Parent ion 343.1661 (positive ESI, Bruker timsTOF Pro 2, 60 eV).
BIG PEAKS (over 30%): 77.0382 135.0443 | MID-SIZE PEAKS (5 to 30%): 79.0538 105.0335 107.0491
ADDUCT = [M+H]+
NEUTRAL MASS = 342.1580
FRAGMENTS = 135.0443 C8H7O2+, 105.0335 C7H5O+, 77.0382 C6H5+
DIAGNOSTIC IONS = 135.0443 = methylenedioxybenzyl or methoxybenzoyl, 107.0491 = hydroxybenzyl, 77.0382 = phenyl
FORMULA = C19H22N2O4
RDBE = 10
SMILES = c1(CNC(=O)NCc2ccc3c(c2)OCO3)cccc(OC(C)C)c1
